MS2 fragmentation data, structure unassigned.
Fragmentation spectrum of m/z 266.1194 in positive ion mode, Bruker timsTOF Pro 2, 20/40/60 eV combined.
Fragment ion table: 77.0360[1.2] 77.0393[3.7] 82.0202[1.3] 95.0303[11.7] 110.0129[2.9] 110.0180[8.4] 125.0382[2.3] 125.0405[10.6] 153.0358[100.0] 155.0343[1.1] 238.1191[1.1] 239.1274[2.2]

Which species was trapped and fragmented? [M+H-CH3OH]+
Neutral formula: C15H20FNO4
Structure, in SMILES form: C(=O)(OC)C(CC(C)C)NC(=O)c1ccc(OC)c(F)c1
